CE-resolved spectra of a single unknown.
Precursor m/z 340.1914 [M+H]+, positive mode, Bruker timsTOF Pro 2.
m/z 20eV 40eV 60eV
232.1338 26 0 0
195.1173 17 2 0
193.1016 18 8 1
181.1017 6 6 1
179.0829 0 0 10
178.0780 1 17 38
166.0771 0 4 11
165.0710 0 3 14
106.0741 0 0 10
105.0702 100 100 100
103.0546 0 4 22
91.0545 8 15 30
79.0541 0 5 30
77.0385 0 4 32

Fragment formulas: 232.1338 C14H18NO2+; 195.1173 C15H15+; 193.1016 C15H13+; 178.0780 C14H10+; 105.0702 C8H9+; 103.0546 C8H7+; 91.0545 C7H7+; 79.0541 C6H7+
Which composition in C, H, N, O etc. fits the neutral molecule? C21H25NO3
What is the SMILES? O=C(CC1CCCO1)NCc1cccc(COCc2ccccc2)c1
Identify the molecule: N-({3-[(benzyloxy)methyl]phenyl}methyl)-2-(oxolan-2-yl)acetamide
